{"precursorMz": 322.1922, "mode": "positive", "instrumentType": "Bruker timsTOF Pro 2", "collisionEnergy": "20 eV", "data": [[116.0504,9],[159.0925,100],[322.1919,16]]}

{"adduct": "[M+H]+", "formula": "C20H23N3O", "groups": "amide; tertiary amine; nitrile; benzene ring", "name": "2-{[(4-cyanophenyl)methyl](methyl)amino}-N-(2,4,6-trimethylphenyl)acetamide", "smiles": "Cc1cc(C)c(NC(=O)CN(C)Cc2ccc(C#N)cc2)c(C)c1"}
